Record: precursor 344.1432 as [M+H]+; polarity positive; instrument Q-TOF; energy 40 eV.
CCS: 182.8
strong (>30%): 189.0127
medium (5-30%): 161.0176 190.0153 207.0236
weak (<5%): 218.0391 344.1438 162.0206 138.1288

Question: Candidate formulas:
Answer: C13H24F3N3S2 (-1.3 ppm), C18H21N3O2S (+1.4 ppm), C13H22ClN7S (+3.9 ppm), C15H22ClF4NO (+9.7 ppm); 59 CHNOPSFCl formulas within 10 ppm
Question: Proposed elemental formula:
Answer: C18H21N3O2S
Question: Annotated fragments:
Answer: 189.0127 C9H5N2OS+; 161.0176 C8H5N2S+
Question: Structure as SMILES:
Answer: O=C(c1csc(-c2ccccn2)n1)N1CCC(C2CCCO2)CC1
Question: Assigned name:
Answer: 2-{4-[4-(oxolan-2-yl)piperidine-1-carbonyl]-1,3-thiazol-2-yl}pyridine
